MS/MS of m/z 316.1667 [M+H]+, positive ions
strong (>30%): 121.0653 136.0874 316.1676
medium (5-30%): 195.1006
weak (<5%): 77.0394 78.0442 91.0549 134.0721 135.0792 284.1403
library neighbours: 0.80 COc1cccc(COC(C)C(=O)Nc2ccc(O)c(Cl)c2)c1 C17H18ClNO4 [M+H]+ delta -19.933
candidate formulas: C17H21N3O3 (+3.6 ppm), C15H18FN7 (-4.3 ppm), C9H26ClN7OS (-4.4 ppm), C11H22N7O2P (+6.9 ppm), C17H24ClF2N (+9.2 ppm); 33 CHNOPSFCl formulas within 10 ppm
formula: C17H21N3O3
diagnostic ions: 121.0653 = methoxybenzyl; 91.0549 = benzyl/tropylium; 77.0394 = phenyl
rdbe: 9
groups: ester, methoxy, benzene ring
smiles: O(C)C(=O)C1CCc2nnc(CCc3ccc(OC)cc3)n2C1
instrument: Bruker timsTOF Pro 2
collision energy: stepped 20/40/60 eV
ccs: 173.4
